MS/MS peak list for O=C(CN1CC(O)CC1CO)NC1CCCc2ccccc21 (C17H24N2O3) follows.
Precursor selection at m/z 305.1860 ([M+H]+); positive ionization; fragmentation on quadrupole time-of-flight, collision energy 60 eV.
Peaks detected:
30-100%: 91.0548 [C7H7+] 131.0862 [C10H11+]
5-30%: 115.0547 [C9H7+] 116.0629 [C9H8+] 129.0703 [C10H9+] 130.0867 [C6H12NO2+]
0-5%: 82.0653 [C5H8N+] 103.0547 [C8H7+] 128.0627 [C10H8+]
